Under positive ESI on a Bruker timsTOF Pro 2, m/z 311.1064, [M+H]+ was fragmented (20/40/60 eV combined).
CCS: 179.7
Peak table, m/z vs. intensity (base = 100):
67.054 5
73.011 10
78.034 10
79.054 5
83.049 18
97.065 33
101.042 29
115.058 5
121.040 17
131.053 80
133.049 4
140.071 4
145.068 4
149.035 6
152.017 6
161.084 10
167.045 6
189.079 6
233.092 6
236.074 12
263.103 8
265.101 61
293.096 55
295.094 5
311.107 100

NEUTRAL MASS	310.0987
NEUTRAL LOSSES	H2O (water) to 293.096, CH2O2 (formic acid (or H2O + CO)) to 265.101
FORMULA	C14H18N2O4S
GROUPS	carboxylic acid; amide; thioether; pyridine
SMILES	CSC1(CNC(=O)c2ccc(C(=O)O)nc2)CCOCC1
